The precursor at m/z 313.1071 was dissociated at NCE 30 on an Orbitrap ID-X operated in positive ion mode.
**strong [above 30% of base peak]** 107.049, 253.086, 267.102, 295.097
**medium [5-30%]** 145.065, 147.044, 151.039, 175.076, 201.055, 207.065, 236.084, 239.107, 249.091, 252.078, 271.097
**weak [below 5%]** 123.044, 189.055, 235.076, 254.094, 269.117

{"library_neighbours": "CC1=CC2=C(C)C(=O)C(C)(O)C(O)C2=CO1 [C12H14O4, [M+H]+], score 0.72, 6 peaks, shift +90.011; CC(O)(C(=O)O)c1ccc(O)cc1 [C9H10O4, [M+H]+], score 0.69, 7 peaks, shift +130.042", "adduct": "[M+H]+", "candidate_formulas": "C18H16O5 (+0.2 ppm), C9H18FN4O5P (-0.2 ppm), C16H18F2O2S (+0.9 ppm), C8H14F2N6O5 (+1.4 ppm), C11H16N6O3S (-2.0 ppm); 27 CHNOPSFCl formulas within 5 ppm", "formula": "C18H16O5", "class": "Methoxyphenols", "smiles": "COc1ccc(C2=CC(=O)OC2Cc2ccc(O)cc2)c(O)c1", "name": "Puerol B"}
